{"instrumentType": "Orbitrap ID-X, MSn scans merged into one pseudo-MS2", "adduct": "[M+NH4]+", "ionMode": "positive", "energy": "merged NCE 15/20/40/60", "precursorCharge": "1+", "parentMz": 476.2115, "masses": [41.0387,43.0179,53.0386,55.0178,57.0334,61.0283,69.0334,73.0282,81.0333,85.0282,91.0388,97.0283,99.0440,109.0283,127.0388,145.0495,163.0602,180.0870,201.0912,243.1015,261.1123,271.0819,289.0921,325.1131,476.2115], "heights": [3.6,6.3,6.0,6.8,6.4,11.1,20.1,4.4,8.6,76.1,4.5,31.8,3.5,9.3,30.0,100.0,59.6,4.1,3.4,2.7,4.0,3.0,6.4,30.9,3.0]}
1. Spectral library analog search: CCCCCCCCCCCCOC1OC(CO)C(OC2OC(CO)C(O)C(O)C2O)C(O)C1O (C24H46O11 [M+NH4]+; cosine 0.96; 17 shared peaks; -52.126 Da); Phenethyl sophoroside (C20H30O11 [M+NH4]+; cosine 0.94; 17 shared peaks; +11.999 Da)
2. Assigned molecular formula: C21H30O11
3. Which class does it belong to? Organooxygen compounds / Carbohydrates and carbohydrate conjugates
4. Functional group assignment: alcohol, glycoside, benzene ring
5. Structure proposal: C=CCc1ccc(OC2OC(COC3OC(CO)C(O)C(O)C3O)C(O)C(O)C2O)cc1
